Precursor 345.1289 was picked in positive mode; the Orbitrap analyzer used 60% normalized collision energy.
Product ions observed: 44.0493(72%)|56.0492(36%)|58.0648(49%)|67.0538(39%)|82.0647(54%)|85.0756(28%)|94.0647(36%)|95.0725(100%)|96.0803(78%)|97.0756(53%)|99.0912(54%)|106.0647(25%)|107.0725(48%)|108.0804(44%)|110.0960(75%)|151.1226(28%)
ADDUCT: [M+H]+
FORMULA: C15H24N2O3S2
SMILES: CCc1ccc(S(=O)(=O)N2CCN(CC(O)C3CC3)CC2)s1
